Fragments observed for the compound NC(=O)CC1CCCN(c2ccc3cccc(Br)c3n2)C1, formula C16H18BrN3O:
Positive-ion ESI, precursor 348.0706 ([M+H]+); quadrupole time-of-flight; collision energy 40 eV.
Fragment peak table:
81.0710 10
109.0653 10
222.9870 30
234.9871 42
249.0025 19
261.0034 11
275.0179 24
289.0346 12
303.0493 34
331.0447 100
348.0711 14
